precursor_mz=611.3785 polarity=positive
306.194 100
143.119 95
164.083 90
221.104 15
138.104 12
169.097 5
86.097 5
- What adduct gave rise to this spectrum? [2M+H]+
- Neutral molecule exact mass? 305.1852
- From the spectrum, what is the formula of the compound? C15H23N5O2
- Assign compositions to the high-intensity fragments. 306.194 C15H24N5O2+, 221.104 C10H13N4O2+, 169.097 C8H13N2O2+, 164.083 C8H10N3O+, 143.119 C7H15N2O+, 138.104 C7H12N3+, 86.097 C5H12N+
- Putative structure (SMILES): C1c2nc[nH]c2CCC1NC(=O)NCC(=O)N1CCCCC1
- MS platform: Bruker timsTOF Pro 2
- CE: 40 eV
- Collision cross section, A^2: 240.2
